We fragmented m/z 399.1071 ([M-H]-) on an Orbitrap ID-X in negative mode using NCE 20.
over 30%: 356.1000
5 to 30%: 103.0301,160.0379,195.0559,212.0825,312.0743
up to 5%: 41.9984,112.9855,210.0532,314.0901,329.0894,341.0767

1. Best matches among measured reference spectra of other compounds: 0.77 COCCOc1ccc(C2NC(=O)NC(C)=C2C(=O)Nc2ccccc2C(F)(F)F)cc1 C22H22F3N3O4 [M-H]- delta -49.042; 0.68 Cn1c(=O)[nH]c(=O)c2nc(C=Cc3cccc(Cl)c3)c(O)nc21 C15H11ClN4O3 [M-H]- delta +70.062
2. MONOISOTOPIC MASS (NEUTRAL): 400.1147
3. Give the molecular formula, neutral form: C20H15F3N4O2
4. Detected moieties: ketone; nitrile; urea; benzene ring; pyridine; trifluoromethyl
5. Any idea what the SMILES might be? CC(=O)C1=C(C)N(c2cccc(C(F)(F)F)c2)C(=O)NC1c1ccc(C#N)nc1
